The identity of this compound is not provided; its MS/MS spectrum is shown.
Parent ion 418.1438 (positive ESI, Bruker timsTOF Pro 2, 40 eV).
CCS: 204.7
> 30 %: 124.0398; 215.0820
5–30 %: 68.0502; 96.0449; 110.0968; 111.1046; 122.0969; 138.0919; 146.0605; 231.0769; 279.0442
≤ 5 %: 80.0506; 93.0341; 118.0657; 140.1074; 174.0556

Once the [M+H]+ adduct is accounted for, M = 418.1438 - 1.0073 = 417.1365 Da.
Taking C20H23N3O5S from the 166 candidates at 10 ppm (+1.6 ppm error, RDBE 11).
Candidate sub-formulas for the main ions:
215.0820 C12H11N2O2+, loss of C8H13NO3S
138.0919 C8H12NO+, loss of C12H12N2O4S
124.0398 C6H6NO2+, loss of C14H18N2O3S
122.0969 C8H12N+, loss of C12H12N2O5S
111.1046 C7H13N+, loss of C13H11N2O5S
Fragment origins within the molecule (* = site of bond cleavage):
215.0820 *c1ccc(NC(=O)c2oc(C)nc2C)cc1
138.0919 *N1CC2CC3CC2C1C3O
124.0398 *C(=O)c1oc(C)nc1C
122.0969 *C1C2CC3CN(*)C1C3C2
So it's Cc1nc(C)c(C(=O)Nc2ccc(S(=O)(=O)N3CC4CC5CC4C3C5O)cc2)o1, which fits C20H23N3O5S.
